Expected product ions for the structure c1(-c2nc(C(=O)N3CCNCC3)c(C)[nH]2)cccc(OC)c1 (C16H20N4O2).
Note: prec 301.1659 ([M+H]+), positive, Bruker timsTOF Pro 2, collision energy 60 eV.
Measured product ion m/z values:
mz[77.039]=17 "C6H5+"
mz[117.058]=28
mz[119.048]=29
mz[133.066]=24
mz[134.061]=59
mz[144.069]=38 "C9H8N2+"
mz[146.061]=29
mz[160.077]=100
mz[172.065]=39 "C10H8N2O+"
mz[174.056]=53
mz[200.059]=25 "C11H8N2O2+"
mz[215.083]=22 "C12H11N2O2+"
Ion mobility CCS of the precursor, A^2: 177.5
